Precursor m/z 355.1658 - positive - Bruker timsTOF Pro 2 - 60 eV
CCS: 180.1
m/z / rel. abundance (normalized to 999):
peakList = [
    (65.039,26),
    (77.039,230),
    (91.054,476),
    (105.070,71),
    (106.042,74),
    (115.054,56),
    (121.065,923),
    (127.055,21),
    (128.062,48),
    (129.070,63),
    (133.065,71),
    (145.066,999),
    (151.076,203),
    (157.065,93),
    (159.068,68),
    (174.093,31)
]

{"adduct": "[M+H-H2O]+", "neutral_mass": "372.1685", "precursor_ion": "C20H23N2O4+", "fragments": "157.065 C11H9O+, 151.076 C9H11O2+, 145.066 C10H9O+, 121.065 C8H9O+, 106.042 C7H6O+, 105.070 C8H9+, 91.054 C7H7+, 77.039 C6H5+", "diagnostic_ions": "91.054 = benzyl/tropylium; 77.039 = phenyl", "formula": "C20H24N2O5", "rdbe": "10", "groups": "amide, methoxy, secondary amine, benzene ring, piperidine, furan", "smiles": "COc1cc(CNC2CCN(C(=O)c3ccoc3)CC2)cc2c1OCCO2"}
